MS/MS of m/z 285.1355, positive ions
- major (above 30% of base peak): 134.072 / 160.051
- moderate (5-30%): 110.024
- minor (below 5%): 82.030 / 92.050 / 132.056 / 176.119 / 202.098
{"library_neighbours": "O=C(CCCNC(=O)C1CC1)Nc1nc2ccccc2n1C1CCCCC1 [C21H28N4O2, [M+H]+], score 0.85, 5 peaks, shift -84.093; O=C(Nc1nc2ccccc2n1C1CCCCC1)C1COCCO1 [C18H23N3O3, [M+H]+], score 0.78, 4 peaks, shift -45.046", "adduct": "[M+H]+", "neutral_mass": "284.1273", "formula": "C15H16N4O2", "name": "2-(1,2-oxazol-3-yl)-N-[1-(propan-2-yl)-1H-1,3-benzodiazol-2-yl]acetamide", "smiles": "CC(C)n1c(NC(=O)Cc2ccon2)nc2ccccc21", "instrument": "Bruker timsTOF Pro 2", "collision_energy": "40 eV", "ccs": "163.0"}
